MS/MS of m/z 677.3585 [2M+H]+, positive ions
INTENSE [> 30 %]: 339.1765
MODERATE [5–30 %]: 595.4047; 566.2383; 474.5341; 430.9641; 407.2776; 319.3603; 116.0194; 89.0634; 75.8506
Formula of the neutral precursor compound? C19H22N4O2
Instrument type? Bruker timsTOF Pro 2
Which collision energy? 20 eV
Collision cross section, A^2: 250.7
